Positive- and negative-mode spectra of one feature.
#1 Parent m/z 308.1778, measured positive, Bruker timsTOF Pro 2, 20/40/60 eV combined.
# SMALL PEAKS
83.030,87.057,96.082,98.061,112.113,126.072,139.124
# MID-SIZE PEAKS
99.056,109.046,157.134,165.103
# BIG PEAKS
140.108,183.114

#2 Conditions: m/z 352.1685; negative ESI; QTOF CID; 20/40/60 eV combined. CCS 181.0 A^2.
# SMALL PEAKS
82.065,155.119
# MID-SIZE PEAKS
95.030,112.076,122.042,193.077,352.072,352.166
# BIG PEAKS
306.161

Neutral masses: 307.1705 from 308.1778 as [M+H]+, 307.1703 from 352.1685 as [M+HCOO]-.
Formula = C16H22FN3O2
Fragments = from the [M+HCOO]- precursor, 306.161 C16H21FN3O2-; 122.042 C7H5FN-; 112.076 C6H10NO-; 95.030 C6H4F-; 82.065 C5H8N-
Smiles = C(=O)(NCCN1CCCCCC1=O)NCc1ccc(F)cc1
Name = 3-[(4-fluorophenyl)methyl]-1-[2-(2-oxoazepan-1-yl)ethyl]urea
